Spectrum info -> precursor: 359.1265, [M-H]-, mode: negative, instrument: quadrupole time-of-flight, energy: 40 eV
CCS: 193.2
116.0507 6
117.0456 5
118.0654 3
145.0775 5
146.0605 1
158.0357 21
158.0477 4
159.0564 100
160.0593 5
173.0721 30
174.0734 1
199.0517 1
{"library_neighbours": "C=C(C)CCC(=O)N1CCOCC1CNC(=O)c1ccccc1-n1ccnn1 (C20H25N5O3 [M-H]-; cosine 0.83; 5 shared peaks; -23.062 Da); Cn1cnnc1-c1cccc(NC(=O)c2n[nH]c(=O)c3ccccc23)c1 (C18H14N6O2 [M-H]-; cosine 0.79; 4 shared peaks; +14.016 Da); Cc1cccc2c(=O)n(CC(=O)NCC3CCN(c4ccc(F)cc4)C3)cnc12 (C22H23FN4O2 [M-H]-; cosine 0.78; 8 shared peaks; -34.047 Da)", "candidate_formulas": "C11H18ClFN10O (0.0 ppm), C19H16N6O2 (+0.8 ppm), C14H14F2N10 (-9.2 ppm); 93 CHNOPSFCl formulas within 10 ppm", "formula": "C19H16N6O2", "groups": "amide; benzene ring; pyrimidine", "smiles": "Cc1cccc2c(=O)n(CC(=O)Nc3ccc(-n4cncn4)cc3)cnc12"}
